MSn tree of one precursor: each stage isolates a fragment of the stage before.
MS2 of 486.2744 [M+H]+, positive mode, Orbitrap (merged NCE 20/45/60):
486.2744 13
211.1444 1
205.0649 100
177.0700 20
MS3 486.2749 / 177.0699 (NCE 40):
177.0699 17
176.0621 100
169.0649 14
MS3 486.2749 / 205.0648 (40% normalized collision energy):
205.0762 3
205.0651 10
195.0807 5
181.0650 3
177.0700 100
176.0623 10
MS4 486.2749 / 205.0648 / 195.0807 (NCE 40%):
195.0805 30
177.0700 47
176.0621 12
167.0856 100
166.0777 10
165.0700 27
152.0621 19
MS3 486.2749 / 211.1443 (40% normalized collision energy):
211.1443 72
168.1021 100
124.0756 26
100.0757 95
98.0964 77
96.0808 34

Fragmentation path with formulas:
C30H36N3O3+, minus C16H27N3O3 gives C14H9+
C30H36N3O3+, minus C15H27N3O2 gives C15H9O+
C30H36N3O3+, minus C19H17NO gives C11H19N2O2+
Which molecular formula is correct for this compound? C30H35N3O3. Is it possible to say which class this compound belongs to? Anthracenes / Anthracenecarboxylic acids and derivatives. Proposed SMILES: O=C(c1c2ccccc2cc2ccccc12)N1CCC(N2CCCC(C(=O)N3CCOCC3)C2)CC1.
